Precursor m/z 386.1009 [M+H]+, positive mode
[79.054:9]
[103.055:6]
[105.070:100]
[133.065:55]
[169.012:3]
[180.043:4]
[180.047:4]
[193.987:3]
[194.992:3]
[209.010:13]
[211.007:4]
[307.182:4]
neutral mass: 385.0942
candidate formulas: C12H23ClF3NO5S (-0.3 ppm), C16H18ClF2N5S (-0.8 ppm), C18H16ClN5O3 (-1.4 ppm), C16H15ClF3N5O (+4.9 ppm), C18H21ClFNO3S (+5.6 ppm); 147 CHNOPSFCl formulas within 10 ppm
formula: C18H16ClN5O3
rdbe: 13
groups: amide; methoxy; benzene ring; aryl chloride
smiles: COc1cc(-n2cnnn2)c(Cl)cc1C(=O)NC1CCOc2ccccc21
instrument: Bruker timsTOF Pro 2
collision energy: 40 eV
ccs: 201.8
